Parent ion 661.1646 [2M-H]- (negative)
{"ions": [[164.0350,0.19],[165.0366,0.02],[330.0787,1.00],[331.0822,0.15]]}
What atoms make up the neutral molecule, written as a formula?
C17H14FNO5
Fragment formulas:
330.0787 C17H13FNO5-; 164.0350 C8H6NO3-
Propose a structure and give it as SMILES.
C(=O)(O)CC(NC(=O)c1cccc2c1OCO2)c1ccc(F)cc1
Instrument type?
Bruker timsTOF Pro 2
Energy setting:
40 eV
CCS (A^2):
251.4
